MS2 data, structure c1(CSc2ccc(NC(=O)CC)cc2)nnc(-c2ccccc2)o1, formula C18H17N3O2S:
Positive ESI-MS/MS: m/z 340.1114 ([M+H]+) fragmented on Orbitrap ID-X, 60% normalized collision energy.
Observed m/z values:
+++ > 30 % | 103.0539, 105.0332 [C7H5O+], 160.0630 [C9H8N2O+]
++ 5–30 % | 95.0488, 118.0523 [C7H6N2+], 124.0213 [C6H6NS+], 125.0291 [C6H7NS+], 138.0371 [C7H8NS+], 163.0452 [C9H9NS+]
+ ≤ 5 % | 77.0384 [C6H5+], 94.0648 [C6H8N+], 104.0618, 117.0570 [C8H7N+], 136.0214 [C7H6NS+], 154.0165, 163.0320 [C8H7N2S+]
